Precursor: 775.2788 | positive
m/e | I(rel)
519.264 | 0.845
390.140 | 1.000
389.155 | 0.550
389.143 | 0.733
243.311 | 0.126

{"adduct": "[2M+H]+", "neutral_mass": "387.1350", "formula": "C20H22ClN3O3", "instrument": "Bruker timsTOF Pro 2", "collision_energy": "20 eV", "ccs": "281.9"}
